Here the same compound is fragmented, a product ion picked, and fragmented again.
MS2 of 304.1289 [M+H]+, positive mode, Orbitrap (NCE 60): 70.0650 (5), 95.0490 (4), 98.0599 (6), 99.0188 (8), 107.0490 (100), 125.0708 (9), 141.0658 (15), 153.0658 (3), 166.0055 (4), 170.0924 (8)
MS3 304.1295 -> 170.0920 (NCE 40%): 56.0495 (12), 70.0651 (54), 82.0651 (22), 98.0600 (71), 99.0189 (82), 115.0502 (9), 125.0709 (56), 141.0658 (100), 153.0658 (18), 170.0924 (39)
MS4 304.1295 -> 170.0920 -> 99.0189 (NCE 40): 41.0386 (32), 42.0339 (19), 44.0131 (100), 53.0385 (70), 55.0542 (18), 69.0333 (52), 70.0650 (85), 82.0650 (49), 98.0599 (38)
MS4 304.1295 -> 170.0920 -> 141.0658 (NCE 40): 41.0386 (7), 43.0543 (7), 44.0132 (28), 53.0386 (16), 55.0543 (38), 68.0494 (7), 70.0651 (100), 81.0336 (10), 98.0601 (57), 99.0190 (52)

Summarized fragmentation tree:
C15H18N3O4+ -(C8H6O2)-> C7H12N3O2+ -(C4H9N)-> C3H3N2O2+
C15H18N3O4+ -(C8H6O2)-> C7H12N3O2+ -(CH3N)-> C6H9N2O2+
{"formula": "C15H17N3O4", "smiles": "O=C1NC(=O)C2(CCCN(C(=O)Cc3ccc(O)cc3)C2)N1"}
